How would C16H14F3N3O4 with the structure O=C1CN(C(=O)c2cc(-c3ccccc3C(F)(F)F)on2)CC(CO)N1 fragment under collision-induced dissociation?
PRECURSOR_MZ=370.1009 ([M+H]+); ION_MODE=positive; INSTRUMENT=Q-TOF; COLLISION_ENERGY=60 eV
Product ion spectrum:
m/z = 173.0212,240.0275,145.0263,184.0373,134.0400,239.0442,164.0310,182.0340,126.0293,191.0414,176.0315,139.0355,159.0427,142.0516,154.0252,219.0367
Rel. Int. = 1000,747,379,198,166,130,126,112,72,52,47,34,34,32,29,28
